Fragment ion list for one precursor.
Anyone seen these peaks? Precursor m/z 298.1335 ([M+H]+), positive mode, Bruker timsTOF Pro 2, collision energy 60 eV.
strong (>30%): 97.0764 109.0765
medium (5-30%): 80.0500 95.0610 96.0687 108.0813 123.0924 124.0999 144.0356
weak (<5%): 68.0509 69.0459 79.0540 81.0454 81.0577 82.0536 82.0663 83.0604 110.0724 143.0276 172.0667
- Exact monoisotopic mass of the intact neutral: 297.1259
- PRECURSOR_FORMULA: C12H20N5O2S+
- MS2 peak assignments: 124.0999 C7H12N2+; 109.0765 C6H9N2+; 97.0764 C5H9N2+
- Which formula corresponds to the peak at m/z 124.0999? C7H12N2+
- Which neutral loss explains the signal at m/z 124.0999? C5H8N3O2S
- Chemical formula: C12H19N5O2S
- Double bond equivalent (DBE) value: 6
- Does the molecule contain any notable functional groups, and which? aniline nitrogen; sulfonamide; pyrazole
- Output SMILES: c1(C)nn(CC)c(C)c1S(=O)(=O)N(C)c1cnn(C)c1
